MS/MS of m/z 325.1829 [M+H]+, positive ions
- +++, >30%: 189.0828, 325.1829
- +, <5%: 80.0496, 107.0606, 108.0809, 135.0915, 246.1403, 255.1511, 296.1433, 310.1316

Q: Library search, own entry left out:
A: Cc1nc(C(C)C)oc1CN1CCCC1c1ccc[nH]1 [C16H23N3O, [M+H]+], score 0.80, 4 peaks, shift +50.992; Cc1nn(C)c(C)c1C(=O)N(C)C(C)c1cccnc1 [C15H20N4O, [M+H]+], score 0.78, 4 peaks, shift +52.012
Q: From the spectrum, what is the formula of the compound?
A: C19H21FN4
Q: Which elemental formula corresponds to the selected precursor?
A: C19H22FN4+
Q: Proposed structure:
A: CCC(NCc1cn(-c2cccc(F)c2)nc1C)c1ccncc1
Q: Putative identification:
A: {[1-(3-fluorophenyl)-3-methyl-1H-pyrazol-4-yl]methyl}[1-(pyridin-4-yl)propyl]amine
Q: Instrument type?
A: Bruker timsTOF Pro 2
Q: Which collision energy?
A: 20 eV
Q: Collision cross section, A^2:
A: 174.8
